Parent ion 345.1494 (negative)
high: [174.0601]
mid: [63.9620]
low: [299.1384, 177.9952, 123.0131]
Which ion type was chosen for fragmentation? [M+HCOO]-
Monoisotopic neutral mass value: 300.1508
Formulas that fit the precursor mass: C22H20O (-0.7 ppm), C14H24N2O3S (+1.4 ppm), C9H19F3N6O2 (-3.2 ppm), C8H25N6O2PS (+4.9 ppm), C10H23F2N4O2P (-4.9 ppm); 29 CHNOPSFCl formulas within 10 ppm
What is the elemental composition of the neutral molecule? C14H24N2O3S
2D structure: CC1(C)CC(NC(=O)N2CC3CS(=O)(=O)CC3(C)C2)C1
MS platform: Bruker timsTOF Pro 2
CE: 40 eV
CCS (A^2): 183.9
